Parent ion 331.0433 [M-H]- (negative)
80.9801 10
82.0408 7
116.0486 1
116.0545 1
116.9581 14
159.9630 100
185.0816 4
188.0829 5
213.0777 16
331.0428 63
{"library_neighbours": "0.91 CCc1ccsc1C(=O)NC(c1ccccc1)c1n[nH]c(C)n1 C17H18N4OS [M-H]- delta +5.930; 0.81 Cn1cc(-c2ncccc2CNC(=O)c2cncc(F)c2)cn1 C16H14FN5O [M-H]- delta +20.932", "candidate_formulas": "C15H13ClN4OS (+2.2 ppm), C15H12F4O2S (+3.5 ppm), C7H9ClF4N8O (-5.5 ppm), C11H19Cl2FN2O2S (-6.8 ppm), C7H12Cl2F2N8O (+8.0 ppm); 103 CHNOPSFCl formulas within 10 ppm", "formula": "C15H13ClN4OS", "smiles": "Cc1nc(C(NC(=O)c2ccc(Cl)s2)c2ccccc2)n[nH]1", "name": "5-chloro-N-[(5-methyl-1H-1,2,4-triazol-3-yl)(phenyl)methyl]thiophene-2-carboxamide", "instrument": "Bruker timsTOF Pro 2", "collision_energy": "stepped 20/40/60 eV", "ccs": "179.7"}
